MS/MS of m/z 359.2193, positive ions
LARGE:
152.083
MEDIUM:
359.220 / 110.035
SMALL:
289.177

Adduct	[M+H]+
Candidate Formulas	C18H26N6O2 (+0.8 ppm), C14H31FN2O7 (+1.4 ppm), C15H30N6O2S (-8.6 ppm); 42 CHNOPSFCl formulas within 10 ppm
Formula	C18H26N6O2
Groups	amide; pyrrolidine; pyrazole
Smiles	n1nc(C(C)C)oc1C12CCC1CCN2C(=O)c1cnn(C(C)C)c1N
Instrument	Bruker timsTOF Pro 2
Collision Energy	20 eV
Ccs	192.2
